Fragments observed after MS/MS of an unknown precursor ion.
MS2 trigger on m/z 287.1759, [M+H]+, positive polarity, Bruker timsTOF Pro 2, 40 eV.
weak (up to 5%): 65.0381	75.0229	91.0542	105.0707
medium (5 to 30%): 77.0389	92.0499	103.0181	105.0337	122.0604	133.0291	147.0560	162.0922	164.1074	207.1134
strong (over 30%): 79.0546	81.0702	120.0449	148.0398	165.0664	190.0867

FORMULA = C17H22N2O2
SMILES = C(=O)(NCCC)c1cccc(C(=O)NC2CC=CCC2)c1
NAME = N1-(cyclohex-3-en-1-yl)-N3-propylbenzene-1,3-dicarboxamide
